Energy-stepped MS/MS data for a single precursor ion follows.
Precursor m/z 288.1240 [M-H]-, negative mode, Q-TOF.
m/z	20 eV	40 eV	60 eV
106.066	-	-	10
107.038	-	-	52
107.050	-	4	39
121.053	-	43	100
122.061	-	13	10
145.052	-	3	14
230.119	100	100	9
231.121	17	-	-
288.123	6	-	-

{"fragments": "230.119 C14H16NO2-, 122.061 C7H8NO-, 107.050 C7H7O-, 107.038 C6H5NO-, 106.066 C7H8N-", "formula": "C16H19NO4", "smiles": "Cc1cc(OCC(=O)O)ccc1NC(=O)CC1C=CCC1"}
